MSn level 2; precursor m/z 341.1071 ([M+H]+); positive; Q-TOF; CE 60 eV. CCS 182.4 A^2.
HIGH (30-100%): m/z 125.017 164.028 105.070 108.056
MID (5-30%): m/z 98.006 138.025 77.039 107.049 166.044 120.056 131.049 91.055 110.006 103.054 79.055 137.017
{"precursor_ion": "C17H17N4O2S+", "formula": "C17H16N4O2S", "rdbe": "12", "groups": "amide; benzene ring; pyrazole; thiazole", "name": "4-[2-(1-methyl-1H-pyrazol-4-yl)-1,3-thiazole-5-carbonyl]-2,3,4,5-tetrahydro-1,4-benzoxazepine", "smiles": "Cn1cc(-c2ncc(C(=O)N3CCOc4ccccc4C3)s2)cn1"}
